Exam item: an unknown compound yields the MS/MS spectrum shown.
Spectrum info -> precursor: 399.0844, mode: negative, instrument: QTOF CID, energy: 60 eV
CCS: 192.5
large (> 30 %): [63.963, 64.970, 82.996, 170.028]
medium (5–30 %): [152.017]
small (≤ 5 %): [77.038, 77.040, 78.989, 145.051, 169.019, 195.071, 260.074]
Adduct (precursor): [M-H]-
What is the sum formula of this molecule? C20H20N2O3S2
Canonical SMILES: Cc1ccc(S(=O)(=O)NCc2ccccc2)cc1C(=O)NCc1cccs1
